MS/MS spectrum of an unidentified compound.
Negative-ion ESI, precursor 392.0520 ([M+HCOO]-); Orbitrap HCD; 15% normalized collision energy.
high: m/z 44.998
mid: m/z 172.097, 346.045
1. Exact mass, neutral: 347.0532
2. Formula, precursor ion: C15H20BrFNO5-
3. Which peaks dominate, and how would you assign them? 346.045 C14H18BrFNO3-; 172.097 C8H14NO3-
4. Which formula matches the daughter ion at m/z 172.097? C8H14NO3-
5. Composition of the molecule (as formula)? C14H19BrFNO3
6. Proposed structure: CC(O)(CN1CC(O)CC1CO)c1ccc(Br)cc1F
